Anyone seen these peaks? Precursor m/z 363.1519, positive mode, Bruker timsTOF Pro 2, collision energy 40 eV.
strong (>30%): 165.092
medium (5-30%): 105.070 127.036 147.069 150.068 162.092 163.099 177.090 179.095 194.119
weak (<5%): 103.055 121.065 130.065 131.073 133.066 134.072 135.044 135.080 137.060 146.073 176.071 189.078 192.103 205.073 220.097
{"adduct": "[M+H]+", "precursor_ion": "C19H21F2N2O3+", "formula": "C19H20F2N2O3", "groups": "methoxy, urea, benzene ring, aryl fluoride", "smiles": "COc1cc2c(cc1OC)CN(C(=O)NCc1cc(F)cc(F)c1)CC2"}
